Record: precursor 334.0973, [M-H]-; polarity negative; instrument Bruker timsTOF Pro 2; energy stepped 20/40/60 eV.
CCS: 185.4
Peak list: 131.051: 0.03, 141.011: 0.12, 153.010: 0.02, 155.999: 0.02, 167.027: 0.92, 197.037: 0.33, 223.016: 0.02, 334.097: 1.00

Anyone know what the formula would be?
C16H18ClN3O3
Tentative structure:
Cc1cc(NC(=O)Cc2cc(Cl)c3c(c2)OCCCO3)n(C)n1
